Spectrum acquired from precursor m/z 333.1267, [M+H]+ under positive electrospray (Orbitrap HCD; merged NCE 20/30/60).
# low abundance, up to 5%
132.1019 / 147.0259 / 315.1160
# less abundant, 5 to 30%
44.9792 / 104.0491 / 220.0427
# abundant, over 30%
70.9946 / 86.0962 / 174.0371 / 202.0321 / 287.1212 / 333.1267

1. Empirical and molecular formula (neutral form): C17H20N2O3S
2. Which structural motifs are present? carboxylic acid; amide; benzene ring; thiazole
3. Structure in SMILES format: c1ccccc1-c1nc(CC(=O)NC(CC(C)C)C(=O)O)cs1
